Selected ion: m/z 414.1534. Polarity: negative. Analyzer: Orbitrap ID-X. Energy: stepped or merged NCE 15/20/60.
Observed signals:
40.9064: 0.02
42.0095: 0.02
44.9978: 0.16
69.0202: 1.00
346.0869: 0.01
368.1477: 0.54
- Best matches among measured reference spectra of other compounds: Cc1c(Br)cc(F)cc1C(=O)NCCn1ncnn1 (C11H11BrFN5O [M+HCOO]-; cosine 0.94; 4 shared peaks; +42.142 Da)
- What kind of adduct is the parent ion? [M+HCOO]-
- Calc. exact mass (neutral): 369.1549
- Which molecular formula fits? C17H19N7O3
- Inferred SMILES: CC12CCC(=O)N1c1ccccc1C(=O)N2CC(=O)NCCn1ncnn1
